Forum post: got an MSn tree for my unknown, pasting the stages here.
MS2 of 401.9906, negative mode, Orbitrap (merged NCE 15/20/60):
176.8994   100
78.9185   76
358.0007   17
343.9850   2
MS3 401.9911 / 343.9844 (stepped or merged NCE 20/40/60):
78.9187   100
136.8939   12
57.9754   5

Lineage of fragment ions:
C17H13BrN3O2S-, minus C2H2O2 gives C15H11BrN3S-
1. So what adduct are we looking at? [M-H]-
2. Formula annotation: C17H14BrN3O2S
3. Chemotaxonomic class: Azoles / Triazoles
4. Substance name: Lesinurad
5. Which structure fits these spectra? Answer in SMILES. c1ccc2c(C3CC3)ccc(-n3c(Br)nnc3SCC(=O)O)c2c1
